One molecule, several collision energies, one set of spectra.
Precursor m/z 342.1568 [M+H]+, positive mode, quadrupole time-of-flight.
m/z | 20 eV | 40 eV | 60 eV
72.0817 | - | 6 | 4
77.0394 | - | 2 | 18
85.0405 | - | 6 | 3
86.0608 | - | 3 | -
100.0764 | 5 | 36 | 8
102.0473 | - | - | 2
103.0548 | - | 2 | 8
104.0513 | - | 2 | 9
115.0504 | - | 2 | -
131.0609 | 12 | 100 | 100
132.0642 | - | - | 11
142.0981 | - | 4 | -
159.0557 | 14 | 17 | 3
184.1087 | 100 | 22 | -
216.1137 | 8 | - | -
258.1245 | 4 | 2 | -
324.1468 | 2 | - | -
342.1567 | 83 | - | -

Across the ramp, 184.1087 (C8H14N3O2+) is the base peak at the low end and 131.0609 (C8H7N2+) at the high end.
1. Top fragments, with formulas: 184.1087 C8H14N3O2+; 159.0557 C9H7N2O+; 131.0609 C8H7N2+; 100.0764 C5H10NO+; 77.0394 C6H5+
2. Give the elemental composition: C17H19N5O3
3. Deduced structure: Cc1nnc(C2CN(C(=O)Cc3ccc4cn[nH]c4c3)CC(C)O2)o1
